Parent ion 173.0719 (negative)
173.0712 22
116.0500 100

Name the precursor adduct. [M-H]-
Formulas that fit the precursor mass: C10H10N2O (-0.8 ppm)
Empirical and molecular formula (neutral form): C10H10N2O
Parent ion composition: C10H9N2O-
Assign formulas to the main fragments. 116.0500 C8H6N-
Which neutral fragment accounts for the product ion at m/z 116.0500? C2H3NO
In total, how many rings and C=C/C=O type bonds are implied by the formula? 7
Which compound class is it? Organoheterocyclic compounds > Indoles and derivatives
Classify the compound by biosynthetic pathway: Alkaloids / Tryptophan alkaloids
Functional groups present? amide; benzene ring; indole
Which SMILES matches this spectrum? CNC(=O)c1cc2ccccc2[nH]1
Name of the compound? N-methyl-1H-indole-2-carboxamide
Producer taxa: Neosartorya pseudofischeri, Aspergillus fischeri
Instrument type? Orbitrap ID-X
CE: 30% (normalized)
